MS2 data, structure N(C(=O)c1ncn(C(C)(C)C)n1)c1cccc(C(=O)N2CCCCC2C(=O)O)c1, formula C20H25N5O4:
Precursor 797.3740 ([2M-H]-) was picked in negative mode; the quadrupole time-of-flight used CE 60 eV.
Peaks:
124.0875 <8.7> <C6H10N3->
187.0623 <2.1> <C9H7N4O->
229.0982 <2.2> <C13H13N2O2->
273.0887 <11.2> <C14H13N2O4->
326.2002 <3.6> <C18H24N5O->
352.1796 <32.6> <C19H22N5O2->
354.1947 <33.9> <C19H24N5O2->
398.1840 <100.0> <C20H24N5O4->
